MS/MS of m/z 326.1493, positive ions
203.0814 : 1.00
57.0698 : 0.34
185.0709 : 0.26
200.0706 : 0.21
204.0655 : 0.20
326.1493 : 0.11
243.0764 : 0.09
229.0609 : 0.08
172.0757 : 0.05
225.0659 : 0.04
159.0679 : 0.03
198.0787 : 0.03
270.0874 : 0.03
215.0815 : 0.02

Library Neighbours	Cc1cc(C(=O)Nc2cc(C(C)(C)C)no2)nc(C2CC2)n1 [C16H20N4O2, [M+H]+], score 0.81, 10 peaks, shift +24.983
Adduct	[M+H]+
Formula	C18H19N3O3
Fragments	203.0814 C11H11N2O2+, 185.0709 C11H9N2O+, 57.0698 C4H9+
Diagnostic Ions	57.0698 = butyl cation
Smiles	COc1ccc2nccc(C(=O)Nc3cc(C(C)(C)C)no3)c2c1
Instrument	Orbitrap ID-X
Collision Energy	NCE 30
